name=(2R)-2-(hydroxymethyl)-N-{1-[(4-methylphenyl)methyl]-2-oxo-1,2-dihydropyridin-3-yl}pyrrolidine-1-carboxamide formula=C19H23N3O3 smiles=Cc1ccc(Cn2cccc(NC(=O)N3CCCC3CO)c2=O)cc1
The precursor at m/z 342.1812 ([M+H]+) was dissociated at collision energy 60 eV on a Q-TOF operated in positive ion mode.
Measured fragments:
S >30%: 105.0704 [C8H9+]
M 5-30%: 102.0920 [C5H12NO+], 79.0548 [C6H7+], 103.0548 [C8H7+], 77.0394 [C6H5+], 84.0814 [C5H10N+]
CCS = 185.4
